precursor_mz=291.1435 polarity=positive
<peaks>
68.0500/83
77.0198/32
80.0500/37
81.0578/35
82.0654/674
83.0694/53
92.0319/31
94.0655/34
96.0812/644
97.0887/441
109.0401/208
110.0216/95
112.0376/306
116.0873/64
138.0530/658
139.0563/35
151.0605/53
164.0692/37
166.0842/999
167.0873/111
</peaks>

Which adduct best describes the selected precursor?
[M+H]+
Monoisotopic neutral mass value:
290.1354
From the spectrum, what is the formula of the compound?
C12H17F3N4O
Resolved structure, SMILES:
Cc1cc(C(=O)NC2CCC(C(F)(F)F)N(C)C2)[nH]n1
Common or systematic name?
3-methyl-N-[1-methyl-6-(trifluoromethyl)piperidin-3-yl]-1H-pyrazole-5-carboxamide
MS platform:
Bruker timsTOF Pro 2
Which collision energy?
60 eV
CCS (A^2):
159.8
